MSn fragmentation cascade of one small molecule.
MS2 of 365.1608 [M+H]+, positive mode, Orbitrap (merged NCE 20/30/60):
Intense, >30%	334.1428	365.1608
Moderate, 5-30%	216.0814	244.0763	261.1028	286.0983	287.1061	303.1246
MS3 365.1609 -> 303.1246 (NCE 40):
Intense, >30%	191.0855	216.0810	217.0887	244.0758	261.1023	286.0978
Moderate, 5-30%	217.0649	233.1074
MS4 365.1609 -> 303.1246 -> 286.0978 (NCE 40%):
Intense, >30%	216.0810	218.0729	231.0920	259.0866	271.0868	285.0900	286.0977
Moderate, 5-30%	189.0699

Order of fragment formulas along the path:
C20H21N4O3+ -(C2H6O2)-> C18H15N4O+ -(H3N)-> C18H12N3O+
formula: C20H20N4O3
smiles: c1cc(-c2ccc(C(N)=NOC)cc2)oc1-c1ccc(C(N)=NOC)cc1
name: N-methoxy-4-[5-[4-(N-methoxycarbamimidoyl)phenyl]furan-2-yl]benzenecarboximidamide
